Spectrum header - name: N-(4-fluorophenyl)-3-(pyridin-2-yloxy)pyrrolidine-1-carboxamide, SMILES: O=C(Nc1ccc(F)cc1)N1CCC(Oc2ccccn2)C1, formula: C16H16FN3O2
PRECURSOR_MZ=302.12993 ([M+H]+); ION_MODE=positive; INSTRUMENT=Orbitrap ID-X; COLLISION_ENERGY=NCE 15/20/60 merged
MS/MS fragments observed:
191.08156,100 [C10H11N2O2+] 70.06489,79 [C4H8N+] 96.04413,44 [C5H6NO+] 207.09307,41 [C11H12FN2O+] 302.13046,36 [C16H17FN3O2+] 148.07567,8 [C9H10NO+] 41.03841,6 [C3H5+] 68.04913,5 [C4H6N+] 69.03314,4 [C4H5O+] 53.03833,4 [C4H5+]
78.03352,2 [C5H4N+] 165.10238,2 [C9H13N2O+]
